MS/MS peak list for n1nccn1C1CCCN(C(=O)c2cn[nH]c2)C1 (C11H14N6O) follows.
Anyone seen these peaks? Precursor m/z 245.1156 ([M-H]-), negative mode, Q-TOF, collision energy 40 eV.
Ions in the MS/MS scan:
67.0306 / 4%, 68.0256 / 5%, 92.0262 / 4%, 94.0171 / 23%, 122.0351 / 38%, 136.0512 / 12%, 148.0520 / 7%, 176.0825 / 100%
Collision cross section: 158.9
